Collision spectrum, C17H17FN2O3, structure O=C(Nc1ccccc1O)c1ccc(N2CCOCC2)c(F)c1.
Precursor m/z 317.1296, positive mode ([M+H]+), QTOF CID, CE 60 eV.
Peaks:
109.045 / 100 <C7H6F+>, 208.078 / 80 <C11H11FNO2+>, 122.040 / 61 <C7H5FN+>, 136.056 / 44 <C8H7FN+>, 124.056 / 40 <C7H7FN+>
116.050 / 32, 135.049 / 30 <C8H6FN+>, 95.029 / 30 <C6H4F+>, 108.038 / 29 <C7H5F+>, 180.082 / 22 <C10H11FNO+>
138.072 / 22 <C8H9FN+>, 77.038 / 21 <C6H5+>
CCS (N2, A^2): 175.0
